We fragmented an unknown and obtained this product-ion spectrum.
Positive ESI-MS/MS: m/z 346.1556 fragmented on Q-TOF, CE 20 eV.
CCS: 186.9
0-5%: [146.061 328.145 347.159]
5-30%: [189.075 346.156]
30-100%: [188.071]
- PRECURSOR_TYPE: [M+H]+
- Neutral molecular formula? C21H19N3O2
- 2D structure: CC(=O)N1CCc2cc(C(=O)Nc3cccc4ccc(C)nc34)ccc21
- Identity: 1-acetyl-N-(2-methylquinolin-8-yl)-2,3-dihydro-1H-indole-5-carboxamide
